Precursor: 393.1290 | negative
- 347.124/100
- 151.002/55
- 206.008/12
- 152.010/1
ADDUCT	[M+HCOO]-
FORMULA	C18H21FN2O2S
PRECURSOR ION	C19H22FN2O4S-
FRAGMENTS	347.124 C18H20FN2O2S-; 206.008 C10H5FNOS-; 151.002 C8H4FS-
NEUTRAL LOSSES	CH2O2 (formic acid from the adduct) to 347.124
SMILES	CC1C(O)CC2CCC1N2C(=O)NCc1cc2cc(F)ccc2s1
INSTRUMENT	Bruker timsTOF Pro 2
COLLISION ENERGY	20/40/60 eV combined
CCS	206.6
